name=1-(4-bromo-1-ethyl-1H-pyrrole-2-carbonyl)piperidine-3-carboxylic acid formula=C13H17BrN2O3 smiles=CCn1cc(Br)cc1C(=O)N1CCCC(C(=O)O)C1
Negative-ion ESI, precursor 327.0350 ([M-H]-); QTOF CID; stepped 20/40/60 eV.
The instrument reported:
143.9452; 100 (C4H3BrN-),
327.0342; 68 (C13H16BrN2O3-),
283.0443; 65 (C12H16BrN2O-),
255.0131; 41 (C10H12BrN2O-),
78.9184; 21 (Br-),
171.9764; 6 (C6H7BrN-),
186.9516; 6 (C5H4BrN2O-)
